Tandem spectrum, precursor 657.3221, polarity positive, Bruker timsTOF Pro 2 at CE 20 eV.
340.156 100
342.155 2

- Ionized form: [2M+Na]+
- Exact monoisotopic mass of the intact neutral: 317.1661
- Neutral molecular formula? C15H27NO4S
